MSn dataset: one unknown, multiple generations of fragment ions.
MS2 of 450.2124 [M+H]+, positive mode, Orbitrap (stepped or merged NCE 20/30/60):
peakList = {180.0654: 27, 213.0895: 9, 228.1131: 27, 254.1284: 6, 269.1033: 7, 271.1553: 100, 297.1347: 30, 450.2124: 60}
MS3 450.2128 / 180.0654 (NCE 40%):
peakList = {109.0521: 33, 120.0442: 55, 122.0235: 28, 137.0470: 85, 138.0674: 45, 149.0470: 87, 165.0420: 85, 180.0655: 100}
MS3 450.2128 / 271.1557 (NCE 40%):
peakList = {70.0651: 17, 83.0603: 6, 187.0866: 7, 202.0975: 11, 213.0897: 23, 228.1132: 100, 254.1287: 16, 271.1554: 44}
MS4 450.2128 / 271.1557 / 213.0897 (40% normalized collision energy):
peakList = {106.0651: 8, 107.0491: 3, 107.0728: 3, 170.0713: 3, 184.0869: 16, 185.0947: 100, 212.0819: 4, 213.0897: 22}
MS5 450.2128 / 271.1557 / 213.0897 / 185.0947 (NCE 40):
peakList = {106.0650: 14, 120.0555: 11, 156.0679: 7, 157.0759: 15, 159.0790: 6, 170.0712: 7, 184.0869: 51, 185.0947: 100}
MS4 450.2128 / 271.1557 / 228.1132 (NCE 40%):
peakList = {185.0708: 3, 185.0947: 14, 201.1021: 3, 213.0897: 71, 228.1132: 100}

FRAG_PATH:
C24H28N5O4+, minus C15H18N4O gives C9H10NO3+
C24H28N5O4+, minus C9H9NO3 gives C15H19N4O+, minus C3H8N gives C12H11N3O+, minus CO gives C11H11N3+
C24H28N5O4+, minus C9H9NO3 gives C15H19N4O+, minus C2H5N gives C13H14N3O+
Question: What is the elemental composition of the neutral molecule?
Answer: C24H27N5O4
Question: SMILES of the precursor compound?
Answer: COc1ccc(-c2ccc(N3CCN(C(=O)Nc4cc(OC)cc(OC)c4)CC3)nn2)cc1
